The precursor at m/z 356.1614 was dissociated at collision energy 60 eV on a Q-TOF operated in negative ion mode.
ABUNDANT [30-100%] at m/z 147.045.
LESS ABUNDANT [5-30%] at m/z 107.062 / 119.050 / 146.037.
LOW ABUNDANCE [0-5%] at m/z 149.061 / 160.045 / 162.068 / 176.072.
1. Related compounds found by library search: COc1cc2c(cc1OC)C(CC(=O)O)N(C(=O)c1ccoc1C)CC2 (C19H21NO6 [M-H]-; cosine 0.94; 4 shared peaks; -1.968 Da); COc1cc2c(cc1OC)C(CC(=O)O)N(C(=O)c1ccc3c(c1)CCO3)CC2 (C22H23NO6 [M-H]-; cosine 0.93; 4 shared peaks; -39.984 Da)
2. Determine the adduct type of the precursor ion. [M-H]-
3. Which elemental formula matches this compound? C19H23N3O4
4. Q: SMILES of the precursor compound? c1(OC)cc2c(cc1OC)CCN(Cc1nccnc1C)C2CC(=O)O
5. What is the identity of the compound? 2-{6,7-dimethoxy-2-[(3-methylpyrazin-2-yl)methyl]-1,2,3,4-tetrahydroisoquinolin-1-yl}acetic acid
